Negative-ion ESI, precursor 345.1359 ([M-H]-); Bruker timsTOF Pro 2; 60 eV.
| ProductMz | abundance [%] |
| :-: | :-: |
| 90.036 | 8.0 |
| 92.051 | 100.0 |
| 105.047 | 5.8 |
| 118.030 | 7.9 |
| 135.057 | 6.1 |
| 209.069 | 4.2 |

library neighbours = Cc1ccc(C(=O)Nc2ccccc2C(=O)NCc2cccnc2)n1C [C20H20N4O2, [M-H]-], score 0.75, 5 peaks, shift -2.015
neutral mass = 346.1430
formula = C20H18N4O2
fragments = 118.030 C7H4NO-, 92.051 C6H6N-, 90.036 C6H4N-
smiles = Cc1ncccc1C(=O)Nc1cccc(C(=O)NCc2ccccn2)c1
